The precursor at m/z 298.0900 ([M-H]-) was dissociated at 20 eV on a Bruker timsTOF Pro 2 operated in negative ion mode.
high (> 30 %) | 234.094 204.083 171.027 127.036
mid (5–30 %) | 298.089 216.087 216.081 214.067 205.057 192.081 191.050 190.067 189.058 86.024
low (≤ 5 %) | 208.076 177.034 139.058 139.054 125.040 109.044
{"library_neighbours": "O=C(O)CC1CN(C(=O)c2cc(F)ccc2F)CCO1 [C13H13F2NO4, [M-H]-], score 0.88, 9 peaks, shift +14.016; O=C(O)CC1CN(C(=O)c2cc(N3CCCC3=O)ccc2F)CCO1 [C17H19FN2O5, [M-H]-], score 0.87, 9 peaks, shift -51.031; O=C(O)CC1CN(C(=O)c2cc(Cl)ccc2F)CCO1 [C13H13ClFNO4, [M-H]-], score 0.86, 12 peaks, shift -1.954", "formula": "C14H15F2NO4", "precursor_ion": "C14H14F2NO4-", "fragments": "234.094 C13H13FNO2-; 216.081 C13H11FNO-; 214.067 C13H9FNO-; 204.083 C12H11FNO-; 190.067 C11H9FNO-; 127.036 C7H5F2-; 86.024 C3H4NO2-", "rdbe": "7", "smiles": "Cc1cc(F)c(C(=O)N2CCOC(CC(=O)O)C2)cc1F"}
